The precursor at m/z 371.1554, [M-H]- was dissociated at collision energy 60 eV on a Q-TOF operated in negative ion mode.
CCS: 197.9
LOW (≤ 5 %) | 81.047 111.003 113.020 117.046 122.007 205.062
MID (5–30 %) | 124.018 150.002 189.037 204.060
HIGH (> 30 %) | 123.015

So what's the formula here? C19H24N4O2S
Write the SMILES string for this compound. C1CCCC(NC(C)=O)(C(=O)Nc2ccc(Sc3nccn3C)cc2)C1
What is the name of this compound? 1-acetamido-N-{4-[(1-methyl-1H-imidazol-2-yl)sulfanyl]phenyl}cyclohexane-1-carboxamide
